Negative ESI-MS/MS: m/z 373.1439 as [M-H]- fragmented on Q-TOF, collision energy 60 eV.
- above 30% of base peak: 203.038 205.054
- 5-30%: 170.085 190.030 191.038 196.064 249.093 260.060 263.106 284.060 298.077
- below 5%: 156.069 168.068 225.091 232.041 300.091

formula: C19H23ClN4O2
smiles: CCc1[nH]c(-c2ccc(Cl)cc2)nc1C(=O)N1CC2OCCN(C)C2C1
